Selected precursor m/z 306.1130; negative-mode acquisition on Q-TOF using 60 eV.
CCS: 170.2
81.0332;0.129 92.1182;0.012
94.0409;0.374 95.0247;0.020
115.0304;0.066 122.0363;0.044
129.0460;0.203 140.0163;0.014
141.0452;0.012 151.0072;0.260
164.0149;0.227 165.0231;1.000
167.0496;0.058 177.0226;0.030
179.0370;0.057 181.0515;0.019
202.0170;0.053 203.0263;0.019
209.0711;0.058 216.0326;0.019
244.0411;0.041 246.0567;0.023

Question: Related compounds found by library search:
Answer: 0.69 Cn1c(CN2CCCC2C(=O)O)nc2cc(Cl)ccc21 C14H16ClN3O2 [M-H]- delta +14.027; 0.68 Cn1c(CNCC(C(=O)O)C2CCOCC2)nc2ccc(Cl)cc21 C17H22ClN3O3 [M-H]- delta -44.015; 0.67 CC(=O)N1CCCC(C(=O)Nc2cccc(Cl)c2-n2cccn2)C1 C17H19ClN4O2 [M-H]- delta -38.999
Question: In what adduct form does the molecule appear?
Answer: [M-H]-
Question: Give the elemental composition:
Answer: C14H18ClN5O
Question: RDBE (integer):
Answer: 8
Question: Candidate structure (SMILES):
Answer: CCCNc1ccc(Cl)cc1NC(=O)CCc1nnc[nH]1
